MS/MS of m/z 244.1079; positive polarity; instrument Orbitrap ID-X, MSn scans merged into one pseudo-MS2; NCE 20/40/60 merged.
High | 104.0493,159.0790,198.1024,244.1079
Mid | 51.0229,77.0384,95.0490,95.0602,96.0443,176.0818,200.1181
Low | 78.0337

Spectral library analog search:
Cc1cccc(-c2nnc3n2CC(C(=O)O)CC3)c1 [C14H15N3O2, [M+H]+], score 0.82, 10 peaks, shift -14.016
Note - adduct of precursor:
[M+H]+
Elemental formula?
C13H13N3O2
Report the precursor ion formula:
C13H14N3O2+
In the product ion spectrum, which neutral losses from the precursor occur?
CO2 (carbon dioxide) to 200.1181; CH2O2 (formic acid (or H2O + CO)) to 198.1024
Which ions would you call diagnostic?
77.0384 = phenyl
Output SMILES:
O=C(O)C1CCc2nnc(-c3ccccc3)n2C1
